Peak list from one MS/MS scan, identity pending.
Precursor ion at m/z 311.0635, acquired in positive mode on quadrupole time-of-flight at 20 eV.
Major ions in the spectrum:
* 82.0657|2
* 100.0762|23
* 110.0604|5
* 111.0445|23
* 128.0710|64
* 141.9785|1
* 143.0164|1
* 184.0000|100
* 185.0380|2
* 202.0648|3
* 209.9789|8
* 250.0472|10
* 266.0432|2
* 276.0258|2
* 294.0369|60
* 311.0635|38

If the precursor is [M+H]+, then M = 311.0635 - 1.0073 = 310.0562 Da.
Taking C12H14N4O2S2 from the 79 candidates at 10 ppm (+1.3 ppm error, RDBE 8).
Assigned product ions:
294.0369 C12H12N3O2S2+, loss of ammonia (H3N)
250.0472 C11H12N3S2+, loss of CH3NO2
209.9789 C7H4N3OS2+, loss of C5H11NO
184.0000 C6H6N3S2+, loss of C6H9NO2
128.0710 C6H10NO2+, loss of C6H5N3S2
111.0445 C6H7O2+, loss of C6H8N4S2
110.0604 C6H8NO+, loss of C6H7N3OS2
100.0762 C5H10NO+, loss of C7H5N3OS2
Hit: N'-[3-(thiophen-2-yl)-1,2,4-thiadiazol-5-yl]hexanediamide, C12H14N4O2S2, NC(=O)CCCCC(=O)Nc1nc(-c2cccs2)ns1
